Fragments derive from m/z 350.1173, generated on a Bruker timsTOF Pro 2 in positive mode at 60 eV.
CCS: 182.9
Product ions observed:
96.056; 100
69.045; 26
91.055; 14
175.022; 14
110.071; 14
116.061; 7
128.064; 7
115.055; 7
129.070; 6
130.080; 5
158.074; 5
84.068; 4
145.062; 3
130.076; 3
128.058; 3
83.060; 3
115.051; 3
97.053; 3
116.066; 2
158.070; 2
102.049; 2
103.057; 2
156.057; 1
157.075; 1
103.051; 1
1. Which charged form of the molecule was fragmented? [M+H]+
2. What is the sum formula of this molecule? C16H19N3O4S
3. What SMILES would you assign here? c1c(NS(=O)(=O)c2cc(C(=O)O)cc3c2CCCC3)cnn1CC
